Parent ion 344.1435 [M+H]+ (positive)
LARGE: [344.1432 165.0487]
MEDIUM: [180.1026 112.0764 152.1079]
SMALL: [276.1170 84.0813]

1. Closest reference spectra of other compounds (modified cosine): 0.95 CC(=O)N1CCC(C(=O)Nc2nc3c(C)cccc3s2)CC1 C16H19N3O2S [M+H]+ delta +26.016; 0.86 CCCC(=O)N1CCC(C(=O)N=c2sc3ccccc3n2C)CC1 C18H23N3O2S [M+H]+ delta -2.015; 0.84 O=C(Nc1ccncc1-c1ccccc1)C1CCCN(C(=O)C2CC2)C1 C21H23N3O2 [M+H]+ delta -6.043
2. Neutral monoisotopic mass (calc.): 343.1354
3. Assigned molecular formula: C18H21N3O2S
4. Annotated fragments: 276.1170 C14H18N3OS+; 180.1026 C10H14NO2+; 165.0487 C8H9N2S+; 152.1079 C9H14NO+; 112.0764 C6H10NO+
5. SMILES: s1c(=NC(=O)C2CCN(C(=O)C3CC3)CC2)n(C)c2ccccc12
6. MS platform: Bruker timsTOF Pro 2
7. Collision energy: 20 eV
8. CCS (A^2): 170.8
